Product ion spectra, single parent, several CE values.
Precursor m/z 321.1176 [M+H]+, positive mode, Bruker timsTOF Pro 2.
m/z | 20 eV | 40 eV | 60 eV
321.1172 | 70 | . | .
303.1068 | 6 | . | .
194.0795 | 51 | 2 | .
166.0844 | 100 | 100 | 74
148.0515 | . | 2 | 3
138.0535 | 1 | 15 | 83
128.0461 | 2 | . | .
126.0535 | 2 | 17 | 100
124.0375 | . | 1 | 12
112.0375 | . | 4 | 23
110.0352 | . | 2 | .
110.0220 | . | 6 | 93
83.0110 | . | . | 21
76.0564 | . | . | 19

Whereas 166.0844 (C7H11F3N+) is the most intense fragment under gentle conditions, 126.0535 (C4H7F3N+) prevails under harsh ones.
Identify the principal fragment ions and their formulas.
194.0795 C8H11F3NO+, 166.0844 C7H11F3N+, 138.0535 C5H7F3N+, 126.0535 C4H7F3N+, 124.0375 C4H5F3N+, 112.0375 C3H5F3N+, 110.0220 C3H3F3N+, 83.0110 C2H2F3+
Composition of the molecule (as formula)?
C12H15F3N4O3
Enter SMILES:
c1c(NC(=O)C2CCCN(CC(F)(F)F)C2)n[nH]c1C(=O)O
